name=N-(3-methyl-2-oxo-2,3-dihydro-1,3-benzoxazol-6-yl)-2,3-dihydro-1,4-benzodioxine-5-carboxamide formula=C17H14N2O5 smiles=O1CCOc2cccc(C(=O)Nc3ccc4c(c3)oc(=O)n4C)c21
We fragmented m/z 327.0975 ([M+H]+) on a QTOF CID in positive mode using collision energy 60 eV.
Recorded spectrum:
high, above 30% of base peak: 107.013 [C6H3O2+]	163.040 [C9H7O3+]
mid, 5-30%: 77.039 [C6H5+]	79.018 [C5H3O+]	79.054 [C6H7+]	107.050 [C7H7O+]	121.029 [C7H5O2+]	135.045 [C8H7O2+]	137.024 [C7H5O3+]
low, below 5%: 81.033 [C5H5O+]	89.039 [C7H5+]	91.018 [C6H3O+]	92.050 [C6H6N+]	93.034 [C6H5O+]	109.029 [C6H5O2+]	119.013 [C7H3O2+]
CCS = 177.4
